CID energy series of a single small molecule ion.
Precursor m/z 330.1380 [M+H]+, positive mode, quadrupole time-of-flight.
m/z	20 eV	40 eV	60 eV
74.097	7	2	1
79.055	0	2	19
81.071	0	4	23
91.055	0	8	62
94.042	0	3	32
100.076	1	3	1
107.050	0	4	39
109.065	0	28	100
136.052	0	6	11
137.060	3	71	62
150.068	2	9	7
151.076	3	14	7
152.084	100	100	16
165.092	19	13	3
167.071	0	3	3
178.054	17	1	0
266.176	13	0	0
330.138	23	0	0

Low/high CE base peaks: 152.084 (C9H12O2+) / 109.065 (C7H9O+).
Q: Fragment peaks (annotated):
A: 178.054 C6H12NO3S+; 152.084 C9H12O2+; 151.076 C9H11O2+; 137.060 C8H9O2+; 136.052 C8H8O2+; 109.065 C7H9O+; 107.050 C7H7O+; 91.055 C7H7+
Q: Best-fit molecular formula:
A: C15H23NO5S
Q: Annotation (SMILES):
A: CCN(CC)C(=O)CS(=O)(=O)c1cc(OC)c(OC)cc1C
